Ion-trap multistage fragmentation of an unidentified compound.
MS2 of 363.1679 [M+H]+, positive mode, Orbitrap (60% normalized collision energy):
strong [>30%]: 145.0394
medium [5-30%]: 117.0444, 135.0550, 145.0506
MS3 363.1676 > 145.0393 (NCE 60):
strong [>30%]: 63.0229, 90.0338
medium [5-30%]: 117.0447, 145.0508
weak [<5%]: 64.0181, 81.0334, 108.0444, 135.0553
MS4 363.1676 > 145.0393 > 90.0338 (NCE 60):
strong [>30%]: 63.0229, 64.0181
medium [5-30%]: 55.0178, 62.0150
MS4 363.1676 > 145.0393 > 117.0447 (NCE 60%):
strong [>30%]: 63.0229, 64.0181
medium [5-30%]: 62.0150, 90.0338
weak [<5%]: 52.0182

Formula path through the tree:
C18H19N8O+ -(C10H14N6)-> C8H5N2O+ -(C2HNO)-> C6H4N+
C18H19N8O+ -(C10H14N6)-> C8H5N2O+ -(CO)-> C7H5N2+
Which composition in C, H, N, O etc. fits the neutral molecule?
C18H18N8O
Identify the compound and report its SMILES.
Cn1ncc2c(N3CCN(C(=O)c4ccc5nc[nH]c5c4)CC3)ncnc21
